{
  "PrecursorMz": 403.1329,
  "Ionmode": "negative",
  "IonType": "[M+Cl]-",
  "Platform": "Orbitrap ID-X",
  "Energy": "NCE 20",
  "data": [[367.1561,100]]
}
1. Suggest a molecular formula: C23H20N4O
2. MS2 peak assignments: 367.1561 C23H19N4O-
3. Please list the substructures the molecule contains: amide; benzene ring; pyridine; imidazole
4. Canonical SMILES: Cc1nc2nccc(C(=O)N3CCc4ccccc4C3c3ccccc3)c2[nH]1
